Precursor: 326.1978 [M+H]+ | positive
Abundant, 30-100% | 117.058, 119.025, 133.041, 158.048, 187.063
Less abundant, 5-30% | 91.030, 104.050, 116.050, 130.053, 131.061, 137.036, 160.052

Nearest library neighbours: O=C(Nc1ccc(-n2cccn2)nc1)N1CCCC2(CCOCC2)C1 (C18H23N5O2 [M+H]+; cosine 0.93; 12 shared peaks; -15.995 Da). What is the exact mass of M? 325.1903. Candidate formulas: C18H23N5O (+0.8 ppm), C17H27NO5 (+4.9 ppm), C15H27N5OS (-9.6 ppm); 22 CHNOPSFCl formulas within 10 ppm. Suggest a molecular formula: C18H23N5O. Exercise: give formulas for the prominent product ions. 187.063 C9H7N4O+; 119.025 C6H3N2O+; 117.058 C8H7N+. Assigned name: 1-(propan-2-yl)-N-[6-(1H-pyrazol-1-yl)pyridin-3-yl]-2-azaspiro[3.3]heptane-2-carboxamide. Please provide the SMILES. CC(C)C1N(C(=O)Nc2ccc(-n3cccn3)nc2)CC12CCC2. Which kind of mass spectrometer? Bruker timsTOF Pro 2. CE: 60 eV. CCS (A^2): 185.4.
